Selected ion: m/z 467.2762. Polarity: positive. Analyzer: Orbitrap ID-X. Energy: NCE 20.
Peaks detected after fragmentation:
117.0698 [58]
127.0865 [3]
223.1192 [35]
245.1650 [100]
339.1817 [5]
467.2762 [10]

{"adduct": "[M+H]+", "formula": "C25H34N6O3", "rdbe": "12", "groups": "amide, tertiary amine, aniline nitrogen, carbamate, benzene ring, piperazine, pyrimidine", "smiles": "C(C)(=O)N1CCN(Cc2ccc(C(C)Nc3nccc(N4C(=O)OCC4C(C)C)n3)cc2)CC1", "name": "Mutant IDH1 inhibitor"}
